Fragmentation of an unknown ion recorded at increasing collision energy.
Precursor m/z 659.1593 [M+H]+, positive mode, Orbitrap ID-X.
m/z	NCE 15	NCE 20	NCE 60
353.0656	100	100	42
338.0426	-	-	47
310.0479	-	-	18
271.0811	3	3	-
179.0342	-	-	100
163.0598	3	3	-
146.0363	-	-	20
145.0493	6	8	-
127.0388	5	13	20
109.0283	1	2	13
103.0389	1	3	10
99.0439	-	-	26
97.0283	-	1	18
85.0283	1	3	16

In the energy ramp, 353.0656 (C19H13O7+) starts as the base peak and 179.0342 (C9H7O4+) ends as it.
Question: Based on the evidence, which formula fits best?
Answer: C31H30O16
Question: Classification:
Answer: Coumarin glycosides
Question: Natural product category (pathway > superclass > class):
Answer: Shikimates and Phenylpropanoids / Coumarins
Question: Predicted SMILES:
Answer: O=c1ccc2ccc(Oc3cc4cc(OC)c(OC5OC(COC(=O)CC(C)(O)CC(=O)O)C(O)C(O)C5O)cc4oc3=O)cc2o1
Question: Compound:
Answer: HY-N8128
